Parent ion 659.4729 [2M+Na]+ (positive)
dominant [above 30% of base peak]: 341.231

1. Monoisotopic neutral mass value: 318.2420
2. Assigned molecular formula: C18H30N4O
3. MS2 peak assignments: 341.231 C18H30N4NaO+
4. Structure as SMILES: CC1CC2CCCCC2N1C(=O)NCCc1ccn(C(C)C)n1
5. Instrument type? Bruker timsTOF Pro 2
6. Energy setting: 20/40/60 eV combined
7. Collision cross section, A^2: 259.1
